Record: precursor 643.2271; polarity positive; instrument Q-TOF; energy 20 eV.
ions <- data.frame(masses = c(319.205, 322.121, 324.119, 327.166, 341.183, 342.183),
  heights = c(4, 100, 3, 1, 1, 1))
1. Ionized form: [2M+H]+
2. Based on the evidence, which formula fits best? C18H15N3O3
